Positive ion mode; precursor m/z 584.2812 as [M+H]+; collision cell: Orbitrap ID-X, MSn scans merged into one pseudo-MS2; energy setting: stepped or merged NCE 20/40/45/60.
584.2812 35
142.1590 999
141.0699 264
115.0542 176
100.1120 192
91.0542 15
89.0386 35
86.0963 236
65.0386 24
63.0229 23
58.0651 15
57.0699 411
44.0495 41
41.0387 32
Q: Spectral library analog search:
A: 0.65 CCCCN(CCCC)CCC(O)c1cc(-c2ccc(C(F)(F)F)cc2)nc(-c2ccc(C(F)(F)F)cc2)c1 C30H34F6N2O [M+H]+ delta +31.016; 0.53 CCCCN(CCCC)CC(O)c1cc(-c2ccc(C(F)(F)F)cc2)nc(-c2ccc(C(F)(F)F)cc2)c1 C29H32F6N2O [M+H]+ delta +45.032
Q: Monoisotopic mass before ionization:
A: 583.2732
Q: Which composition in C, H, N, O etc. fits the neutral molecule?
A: C33H43Cl2N3O2
Q: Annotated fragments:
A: 142.1590 C9H20N+, 141.0699 C11H9+, 100.1120 C6H14N+, 86.0963 C5H12N+, 57.0699 C4H9+, 44.0495 C2H6N+, 41.0387 C3H5+
Q: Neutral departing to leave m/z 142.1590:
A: C24H24Cl2N2O2
Q: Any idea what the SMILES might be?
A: CC(C)CN(CC(=O)N1CCN(CC(OCc2ccc3ccccc3c2)c2ccc(Cl)cc2Cl)CC1)CC(C)C
